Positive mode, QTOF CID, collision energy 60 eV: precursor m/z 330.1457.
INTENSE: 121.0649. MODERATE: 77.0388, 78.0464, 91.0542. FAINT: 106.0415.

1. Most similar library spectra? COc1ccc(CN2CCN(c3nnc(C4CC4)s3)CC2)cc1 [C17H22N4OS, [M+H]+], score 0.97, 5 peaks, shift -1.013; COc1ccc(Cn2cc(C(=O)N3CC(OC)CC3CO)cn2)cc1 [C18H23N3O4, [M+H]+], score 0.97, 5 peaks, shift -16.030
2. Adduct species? [M+H]+
3. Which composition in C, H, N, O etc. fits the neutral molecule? C17H19N3O4
4. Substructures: carboxylic acid; amide; methoxy; benzene ring; pyrrolidine; pyrazole
5. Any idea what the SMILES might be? O=C(c1cnn(Cc2ccc(OC)cc2)c1)N1CCC(C(=O)O)C1
6. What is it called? 1-{1-[(4-methoxyphenyl)methyl]-1H-pyrazole-4-carbonyl}pyrrolidine-3-carboxylic acid
